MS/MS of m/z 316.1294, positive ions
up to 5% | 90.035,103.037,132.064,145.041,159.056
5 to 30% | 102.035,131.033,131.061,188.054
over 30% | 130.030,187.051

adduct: [M+H]+
candidate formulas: C16H17N3O4 (+0.7 ppm), C9H17N9O2S (-1.5 ppm), C9H23ClN5O3P (-1.8 ppm), C10H18N7O3P (+4.0 ppm); 44 CHNOPSFCl formulas within 10 ppm
formula: C16H17N3O4
fragments: 187.051 C10H7N2O2+; 131.061 C8H7N2+; 130.030 C8H4NO+; 102.035 C7H4N+; 90.035 C6H4N+
smiles: Cc1noc(-c2ccccc2C(=O)N2CCCC(C(=O)O)C2)n1
instrument: Bruker timsTOF Pro 2
collision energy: 40 eV
ccs: 164.8
